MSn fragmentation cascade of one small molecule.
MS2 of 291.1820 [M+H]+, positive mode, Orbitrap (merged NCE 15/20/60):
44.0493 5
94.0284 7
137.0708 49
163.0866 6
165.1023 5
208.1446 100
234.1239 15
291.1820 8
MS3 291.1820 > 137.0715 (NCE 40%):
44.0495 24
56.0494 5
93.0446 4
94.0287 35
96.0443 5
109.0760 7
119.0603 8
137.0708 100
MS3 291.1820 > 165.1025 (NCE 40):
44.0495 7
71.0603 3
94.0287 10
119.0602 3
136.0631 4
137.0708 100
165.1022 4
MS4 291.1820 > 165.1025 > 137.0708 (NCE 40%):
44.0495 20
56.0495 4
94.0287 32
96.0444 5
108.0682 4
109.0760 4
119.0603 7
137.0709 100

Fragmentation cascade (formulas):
C15H23N4O2+ -(C8H14N2O)-> C7H9N2O+
C15H23N4O2+ -(C6H10N2O)-> C9H13N2O+ -(C2H4)-> C7H9N2O+
Q: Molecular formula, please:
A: C15H22N4O2
Q: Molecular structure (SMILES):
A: n1c(OCC)cccc1N1CCN(C(=O)NC2CC2)CC1
